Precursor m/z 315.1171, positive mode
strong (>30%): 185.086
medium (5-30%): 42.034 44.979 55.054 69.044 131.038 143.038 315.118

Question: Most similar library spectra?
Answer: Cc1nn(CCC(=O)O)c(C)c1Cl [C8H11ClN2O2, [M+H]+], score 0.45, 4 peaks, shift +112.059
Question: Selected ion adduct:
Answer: [M+H]+
Question: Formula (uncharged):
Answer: C10H18N8S2
Question: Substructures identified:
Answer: thioether
Question: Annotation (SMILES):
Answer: Cc1nnc(SCCCCSc2nnc(C)n2N)n1N
Question: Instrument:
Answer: Orbitrap ID-X, MSn scans merged into one pseudo-MS2
Question: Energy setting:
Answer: merged NCE 20/30/40/60
